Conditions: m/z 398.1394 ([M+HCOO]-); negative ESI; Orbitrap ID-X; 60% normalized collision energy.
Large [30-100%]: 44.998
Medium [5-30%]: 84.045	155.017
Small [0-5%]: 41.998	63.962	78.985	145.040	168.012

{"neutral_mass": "353.1409", "formula": "C16H23N3O4S", "precursor_ion": "C17H24N3O6S-", "fragments": "155.017 C7H7O2S-, 84.045 C4H6NO-, 41.998 CNO-", "diagnostic_ions": "41.998 = cyanate", "smiles": "CC(CN1CCCC1=O)NC(=O)NCc1ccc(S(C)(=O)=O)cc1"}
